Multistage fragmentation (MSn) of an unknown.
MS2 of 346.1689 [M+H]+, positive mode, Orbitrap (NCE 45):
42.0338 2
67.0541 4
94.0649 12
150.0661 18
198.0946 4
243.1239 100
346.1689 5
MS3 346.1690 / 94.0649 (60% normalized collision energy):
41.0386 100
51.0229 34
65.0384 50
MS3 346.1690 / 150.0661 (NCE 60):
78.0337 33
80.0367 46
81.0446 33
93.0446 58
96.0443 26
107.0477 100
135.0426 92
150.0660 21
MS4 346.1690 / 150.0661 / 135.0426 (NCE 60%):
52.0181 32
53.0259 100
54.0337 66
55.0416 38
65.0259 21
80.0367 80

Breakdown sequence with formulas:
C17H24N5OS+, minus C11H16N4OS gives C6H8N+
formula	C17H23N5OS
smiles	Cn1c(N2CCCC(C(=O)N3CCSCC3)C2)nc2cccnc21
